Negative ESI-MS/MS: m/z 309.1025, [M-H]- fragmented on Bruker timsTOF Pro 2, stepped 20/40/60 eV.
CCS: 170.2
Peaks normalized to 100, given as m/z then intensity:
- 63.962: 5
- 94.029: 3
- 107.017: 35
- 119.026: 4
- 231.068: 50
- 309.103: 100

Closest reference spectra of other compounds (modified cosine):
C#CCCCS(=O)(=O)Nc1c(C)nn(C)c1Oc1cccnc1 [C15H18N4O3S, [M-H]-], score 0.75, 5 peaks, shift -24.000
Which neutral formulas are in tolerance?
C13H18N4O3S (-0.6 ppm), C15H19ClN2O3 (+4.4 ppm), C9H19F4N2O3P (+9.1 ppm); 46 CHNOPSFCl formulas within 10 ppm
Elemental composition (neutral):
C13H18N4O3S
Precursor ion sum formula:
C13H17N4O3S-
Can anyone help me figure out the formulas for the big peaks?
107.017 C3H7O2S-; 94.029 C5H4NO-; 63.962 O2S-
Candidate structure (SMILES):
c1(Oc2cccnc2)c(NS(=O)(=O)CCC)c(C)nn1C
